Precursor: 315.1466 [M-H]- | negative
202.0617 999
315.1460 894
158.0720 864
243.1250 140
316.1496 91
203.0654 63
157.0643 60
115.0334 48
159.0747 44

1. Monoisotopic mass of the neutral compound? 316.1535
2. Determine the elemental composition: C16H20N4O3
3. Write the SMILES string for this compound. Cc1nc(-c2cccc(C(=O)OC(C)C(=O)NC(C)C)c2)n[nH]1
4. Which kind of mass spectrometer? Bruker timsTOF Pro 2
5. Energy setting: stepped 20/40/60 eV
6. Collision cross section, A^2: 179.7
